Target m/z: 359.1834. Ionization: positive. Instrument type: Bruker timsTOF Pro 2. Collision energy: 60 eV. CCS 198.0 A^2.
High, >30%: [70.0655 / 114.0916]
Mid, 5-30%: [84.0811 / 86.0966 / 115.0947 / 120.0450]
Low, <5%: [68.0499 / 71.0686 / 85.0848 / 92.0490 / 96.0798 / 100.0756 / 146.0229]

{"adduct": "[M+H]+", "neutral_mass": "358.1753", "precursor_ion": "C17H23N6O3+", "fragments": "114.0916 C6H12NO+, 84.0811 C5H10N+, 70.0655 C4H8N+", "formula": "C17H22N6O3", "rdbe": "10", "groups": "amide; tertiary amine; urea; benzene ring; morpholine; pyrazole", "smiles": "O=C(Nc1cnn(CCN2CCOCC2)c1)c1ccc(NC(N)=O)cc1"}
